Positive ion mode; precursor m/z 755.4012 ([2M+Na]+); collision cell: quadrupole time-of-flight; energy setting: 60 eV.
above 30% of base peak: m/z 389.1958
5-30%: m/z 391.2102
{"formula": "C21H26N4O2", "fragments": "389.1958 C21H26N4NaO2+"}
